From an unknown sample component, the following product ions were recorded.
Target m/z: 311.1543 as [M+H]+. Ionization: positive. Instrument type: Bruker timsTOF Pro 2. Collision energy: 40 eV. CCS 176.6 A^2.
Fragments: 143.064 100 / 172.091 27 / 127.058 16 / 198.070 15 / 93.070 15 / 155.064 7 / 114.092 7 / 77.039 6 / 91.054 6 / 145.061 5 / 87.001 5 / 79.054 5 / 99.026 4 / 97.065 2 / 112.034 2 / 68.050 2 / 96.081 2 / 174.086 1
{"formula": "C14H22N4O2S", "smiles": "CC(C)(C)c1nnc(CNC(=O)NC2CC3CCC2O3)s1"}
